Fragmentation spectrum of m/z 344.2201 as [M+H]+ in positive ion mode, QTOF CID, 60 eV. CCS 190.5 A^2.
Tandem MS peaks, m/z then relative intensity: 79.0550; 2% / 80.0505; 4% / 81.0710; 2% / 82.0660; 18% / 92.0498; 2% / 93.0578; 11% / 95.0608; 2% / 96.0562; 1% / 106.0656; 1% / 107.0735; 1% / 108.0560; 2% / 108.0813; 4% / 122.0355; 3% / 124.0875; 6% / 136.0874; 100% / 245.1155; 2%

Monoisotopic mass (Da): 343.2121. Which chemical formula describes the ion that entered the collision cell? C17H26N7O+. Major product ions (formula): 136.0874 C7H10N3+, 93.0578 C6H7N+, 82.0660 C5H8N+. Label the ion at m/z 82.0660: C5H8N+. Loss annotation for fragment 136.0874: C10H16N4O. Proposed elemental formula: C17H25N7O. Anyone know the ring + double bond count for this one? 9. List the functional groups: urea; pyrazole. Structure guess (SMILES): CCCC1CC1NC(=O)Nc1cnn(Cc2nnc3n2CCCC3)c1.
